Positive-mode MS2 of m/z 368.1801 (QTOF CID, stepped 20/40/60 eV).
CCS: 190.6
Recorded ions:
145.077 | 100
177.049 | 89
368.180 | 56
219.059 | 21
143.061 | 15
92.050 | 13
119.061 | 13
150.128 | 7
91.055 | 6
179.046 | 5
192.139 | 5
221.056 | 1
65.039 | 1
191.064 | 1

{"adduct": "[M+H]+", "diagnostic_ions": "91.055 = benzyl/tropylium", "formula": "C21H25N3OS", "smiles": "CC(CCc1ccccc1)NC(=O)CSC(C)c1nc2ccccc2[nH]1", "name": "2-{[1-(1H-1,3-benzodiazol-2-yl)ethyl]sulfanyl}-N-(4-phenylbutan-2-yl)acetamide"}
